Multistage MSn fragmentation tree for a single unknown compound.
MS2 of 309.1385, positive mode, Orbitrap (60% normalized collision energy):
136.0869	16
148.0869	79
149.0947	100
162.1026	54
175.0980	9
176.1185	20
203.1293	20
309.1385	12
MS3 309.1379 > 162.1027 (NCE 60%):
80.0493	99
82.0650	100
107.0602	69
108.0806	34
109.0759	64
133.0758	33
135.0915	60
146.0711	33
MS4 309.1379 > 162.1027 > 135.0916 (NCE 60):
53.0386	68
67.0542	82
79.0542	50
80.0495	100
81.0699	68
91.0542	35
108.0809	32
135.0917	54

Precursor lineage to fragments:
C14H21N4O2S+ -(C5H9NO2S)-> C9H12N3+ -(CHN)-> C8H11N2+
Name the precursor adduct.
[M+H]+
Write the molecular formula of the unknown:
C14H20N4O2S
Proposed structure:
O=S(=O)(C1CC1)N1CCN(c2ncnc3c2CCC3)CC1
Common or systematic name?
1-{5H,6H,7H-cyclopenta[d]pyrimidin-4-yl}-4-(cyclopropanesulfonyl)piperazine
